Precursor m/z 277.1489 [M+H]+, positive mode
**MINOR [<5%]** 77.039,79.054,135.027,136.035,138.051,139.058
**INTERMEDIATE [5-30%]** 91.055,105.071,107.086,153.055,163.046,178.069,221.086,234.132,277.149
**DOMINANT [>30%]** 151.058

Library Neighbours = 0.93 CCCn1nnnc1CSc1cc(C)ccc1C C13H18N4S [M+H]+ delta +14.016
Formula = C14H20N4S
Fragments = 151.058 C9H11S+; 107.086 C8H11+; 105.071 C8H9+
Name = 1-butyl-5-{[(3,4-dimethylphenyl)sulfanyl]methyl}-1H-1,2,3,4-tetrazole
Smiles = CCCCn1nnnc1CSc1ccc(C)c(C)c1
Instrument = Bruker timsTOF Pro 2
Collision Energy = stepped 20/40/60 eV
Ccs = 164.5
